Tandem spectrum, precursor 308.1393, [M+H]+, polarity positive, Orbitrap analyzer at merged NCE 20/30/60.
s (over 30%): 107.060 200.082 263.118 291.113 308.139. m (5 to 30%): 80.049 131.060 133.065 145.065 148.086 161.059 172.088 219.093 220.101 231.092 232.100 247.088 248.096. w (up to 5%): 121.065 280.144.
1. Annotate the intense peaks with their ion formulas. 291.113 C18H15N2O2+; 263.118 C17H15N2O+; 200.082 C11H10N3O+
2. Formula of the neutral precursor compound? C18H17N3O2
3. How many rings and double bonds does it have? 12
4. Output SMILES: COc1ccc(C2Nc3ccccc3NC3=C2C(=O)NC3)cc1
